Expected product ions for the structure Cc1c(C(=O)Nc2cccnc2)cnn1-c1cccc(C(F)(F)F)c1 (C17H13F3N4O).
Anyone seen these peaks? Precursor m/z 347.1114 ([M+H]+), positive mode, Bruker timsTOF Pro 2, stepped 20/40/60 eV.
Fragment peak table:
{95.0607, 17.3} [C5H7N2+]; {96.0447, 9.5}; {121.0400, 20.3} [C6H5N2O+]; {145.0264, 8.3} [C7H4F3+]; {156.0683, 2.1} [C10H8N2+]
{178.0463, 2.6}; {184.0375, 3.6}; {186.0533, 10.2}; {198.0532, 4.2}; {201.0638, 2.2}
{205.0575, 3.7} [C11H7F2N2+]; {225.0635, 2.5} [C11H8F3N2+]; {233.0524, 2.9} [C12H7F2N2O+]; {253.0591, 77.2} [C12H8F3N2O+]; {347.1126, 100.0} [C17H14F3N4O+]
CCS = 188.5
